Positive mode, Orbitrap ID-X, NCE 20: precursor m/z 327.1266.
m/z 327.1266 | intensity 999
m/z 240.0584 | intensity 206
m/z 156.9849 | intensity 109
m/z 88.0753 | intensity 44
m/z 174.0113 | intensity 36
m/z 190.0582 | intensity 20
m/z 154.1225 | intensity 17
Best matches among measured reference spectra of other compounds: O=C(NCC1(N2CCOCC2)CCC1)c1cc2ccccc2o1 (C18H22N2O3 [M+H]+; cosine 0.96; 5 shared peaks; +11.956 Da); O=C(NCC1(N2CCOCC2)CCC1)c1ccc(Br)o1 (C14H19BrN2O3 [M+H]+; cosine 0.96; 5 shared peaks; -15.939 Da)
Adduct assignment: [M+H]+
So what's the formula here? C16H20ClFN2O2
Identify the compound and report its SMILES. O=C(NCC1(N2CCOCC2)CCC1)c1c(F)cccc1Cl
